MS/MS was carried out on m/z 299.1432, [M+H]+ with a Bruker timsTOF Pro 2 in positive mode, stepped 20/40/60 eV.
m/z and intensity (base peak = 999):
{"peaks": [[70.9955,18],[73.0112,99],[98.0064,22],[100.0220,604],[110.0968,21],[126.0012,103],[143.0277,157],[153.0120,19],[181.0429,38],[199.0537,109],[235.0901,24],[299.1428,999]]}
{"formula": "C14H22N2O3S", "smiles": "CCOC1CC(CO)(NC(=O)c2scnc2C)C1(C)C"}
